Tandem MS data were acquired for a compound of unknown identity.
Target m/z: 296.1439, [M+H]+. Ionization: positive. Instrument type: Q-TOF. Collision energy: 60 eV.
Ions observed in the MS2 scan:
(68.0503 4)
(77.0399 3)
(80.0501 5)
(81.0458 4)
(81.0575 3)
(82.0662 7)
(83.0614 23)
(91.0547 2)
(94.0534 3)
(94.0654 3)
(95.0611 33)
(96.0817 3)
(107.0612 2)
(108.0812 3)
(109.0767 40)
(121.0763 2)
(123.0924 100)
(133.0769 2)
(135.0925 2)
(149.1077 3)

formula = C14H21N3O2S
smiles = Cn1nccc1C1CC2CCC(C1)N2S(=O)(=O)C1CC1
name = 8-(cyclopropanesulfonyl)-3-(1-methyl-1H-pyrazol-5-yl)-8-azabicyclo[3.2.1]octane
